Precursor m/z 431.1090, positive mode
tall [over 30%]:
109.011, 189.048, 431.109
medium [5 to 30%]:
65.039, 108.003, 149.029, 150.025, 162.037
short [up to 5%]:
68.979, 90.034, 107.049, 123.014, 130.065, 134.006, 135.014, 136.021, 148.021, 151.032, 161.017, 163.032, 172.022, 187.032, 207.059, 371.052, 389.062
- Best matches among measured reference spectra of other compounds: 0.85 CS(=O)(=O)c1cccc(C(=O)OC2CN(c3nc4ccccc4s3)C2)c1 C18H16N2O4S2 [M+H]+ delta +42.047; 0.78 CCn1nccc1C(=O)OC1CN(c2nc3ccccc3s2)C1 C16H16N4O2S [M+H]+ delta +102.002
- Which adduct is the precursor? [M+H]+
- Formula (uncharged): C21H22N2O4S2
- Write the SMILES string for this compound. C(C(=O)OC1CN(c2nc3ccccc3s2)C1)c1ccc(S(=O)(=O)C(C)C)cc1
- Instrument: Orbitrap ID-X, MSn scans merged into one pseudo-MS2
- Energy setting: stepped or merged NCE 20/30/40/60
